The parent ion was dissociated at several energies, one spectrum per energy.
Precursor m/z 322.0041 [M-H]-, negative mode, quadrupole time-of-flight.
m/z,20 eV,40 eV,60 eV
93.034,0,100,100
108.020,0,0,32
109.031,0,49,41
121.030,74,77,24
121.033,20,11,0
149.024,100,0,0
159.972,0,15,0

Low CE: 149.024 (C8H5O3-) most intense. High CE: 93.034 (C6H5O-) most intense.
Question: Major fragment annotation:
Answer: 159.972 C6H4Cl2N-, 149.024 C8H5O3-, 121.030 C7H5O2-, 109.031 C6H5O2-, 93.034 C6H5O-
Question: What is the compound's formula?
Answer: C15H11Cl2NO3
Question: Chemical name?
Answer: N-(2,3-dichlorophenyl)-2,3-dihydro-1,4-benzodioxine-2-carboxamide
Question: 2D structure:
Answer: O=C(Nc1cccc(Cl)c1Cl)C1COc2ccccc2O1
